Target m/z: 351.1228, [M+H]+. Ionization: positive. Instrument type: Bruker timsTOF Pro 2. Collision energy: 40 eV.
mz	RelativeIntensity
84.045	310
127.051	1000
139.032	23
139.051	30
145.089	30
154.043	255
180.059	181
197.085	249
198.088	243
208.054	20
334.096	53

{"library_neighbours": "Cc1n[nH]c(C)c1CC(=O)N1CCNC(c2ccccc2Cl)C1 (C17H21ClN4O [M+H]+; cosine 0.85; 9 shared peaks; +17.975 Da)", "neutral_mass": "350.1146", "formula": "C16H19ClN4O3", "smiles": "O=C1CCN(CC(=O)N2CCNCC2c2cccc(Cl)c2)C(=O)N1", "name": "1-{2-[2-(3-chlorophenyl)piperazin-1-yl]-2-oxoethyl}-1,3-diazinane-2,4-dione"}
